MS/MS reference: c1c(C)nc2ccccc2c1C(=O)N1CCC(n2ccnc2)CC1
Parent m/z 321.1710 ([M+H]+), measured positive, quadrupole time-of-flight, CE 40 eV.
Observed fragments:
strong (>30%): 142.066 [C10H8N+] 170.061 [C11H8NO+]
medium (5-30%): 144.081 [C10H10N+] 253.134 [C16H17N2O+]
weak (<5%): 115.056 143.074 [C10H9N+] 199.088 [C12H11N2O+] 211.085
